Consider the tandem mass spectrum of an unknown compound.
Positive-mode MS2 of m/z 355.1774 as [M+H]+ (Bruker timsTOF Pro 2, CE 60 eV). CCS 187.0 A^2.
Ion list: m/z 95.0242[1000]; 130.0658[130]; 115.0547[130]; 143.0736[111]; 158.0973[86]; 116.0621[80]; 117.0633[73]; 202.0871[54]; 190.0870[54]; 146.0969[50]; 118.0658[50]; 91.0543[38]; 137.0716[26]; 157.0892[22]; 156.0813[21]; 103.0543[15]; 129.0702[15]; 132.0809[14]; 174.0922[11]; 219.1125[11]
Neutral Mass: 354.1692
Formula: C19H22N4O3
Smiles: CC(C)n1cc(C(=O)N2CCc3c(cccc3N3CCOC3=O)C2)cn1
